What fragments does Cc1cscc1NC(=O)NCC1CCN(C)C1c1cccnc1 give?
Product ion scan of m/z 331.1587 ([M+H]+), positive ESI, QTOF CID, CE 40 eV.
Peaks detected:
218.130 = 904; 187.087 = 116; 175.124 = 313; 175.088 = 403; 173.108 = 103; 163.124 = 125; 161.108 = 99; 161.071 = 999; 144.081 = 389; 140.017 = 157; 139.087 = 72; 132.081 = 395; 130.066 = 165; 120.082 = 555; 118.066 = 128; 117.058 = 67; 114.038 = 235; 96.082 = 337; 94.066 = 77; 80.050 = 129
CCS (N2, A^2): 182.7
